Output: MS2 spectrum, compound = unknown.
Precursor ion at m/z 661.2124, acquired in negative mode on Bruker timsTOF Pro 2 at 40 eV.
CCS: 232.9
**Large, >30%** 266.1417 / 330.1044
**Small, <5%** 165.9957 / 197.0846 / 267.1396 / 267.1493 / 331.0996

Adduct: [2M-H]-
State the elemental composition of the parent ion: C30H33N10O4S2-
Anyone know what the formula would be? C15H17N5O2S
Substructures: nitrile; sulfonamide; benzene ring; piperidine
Resolved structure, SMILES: Cc1nc(C2CCCN(S(=O)(=O)c3ccccc3C#N)C2)n[nH]1
